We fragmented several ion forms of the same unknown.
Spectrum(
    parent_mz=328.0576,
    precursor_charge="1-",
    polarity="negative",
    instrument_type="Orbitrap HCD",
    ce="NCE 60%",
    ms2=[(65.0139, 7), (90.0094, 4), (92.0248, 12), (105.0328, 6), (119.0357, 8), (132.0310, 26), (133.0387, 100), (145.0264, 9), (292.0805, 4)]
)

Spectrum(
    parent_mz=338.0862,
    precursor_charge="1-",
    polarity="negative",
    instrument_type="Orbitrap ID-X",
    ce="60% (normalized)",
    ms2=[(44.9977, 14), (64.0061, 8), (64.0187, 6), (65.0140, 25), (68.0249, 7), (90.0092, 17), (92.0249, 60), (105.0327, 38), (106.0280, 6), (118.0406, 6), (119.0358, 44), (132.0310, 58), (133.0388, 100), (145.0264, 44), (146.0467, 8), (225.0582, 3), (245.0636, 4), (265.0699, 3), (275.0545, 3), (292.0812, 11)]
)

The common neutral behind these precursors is 293.0882 from 328.0576 as [M+Cl]-, 293.0880 from 338.0862 as [M+HCOO]-.
Q: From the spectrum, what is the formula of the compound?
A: C13H10F3N5
Q: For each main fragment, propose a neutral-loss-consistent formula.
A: from the [M+HCOO]- precursor, 292.0812 C13H9F3N5-; 145.0264 C7H4F3-; 133.0388 C5H3N5-; 132.0310 C5H2N5-; 119.0358 C5H3N4-
Q: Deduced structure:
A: FC(F)(F)c1cccc(CNc2ncnc3[nH]ncc23)c1
